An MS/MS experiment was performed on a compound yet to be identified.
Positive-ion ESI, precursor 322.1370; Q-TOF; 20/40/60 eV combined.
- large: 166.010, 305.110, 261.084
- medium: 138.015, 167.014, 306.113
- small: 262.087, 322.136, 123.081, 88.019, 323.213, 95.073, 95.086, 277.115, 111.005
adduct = [M+H]+
formula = C16H17F2N3O2
smiles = N#Cc1cc(F)c(C(=O)N2CCCC(CC(N)=O)CC2)c(F)c1
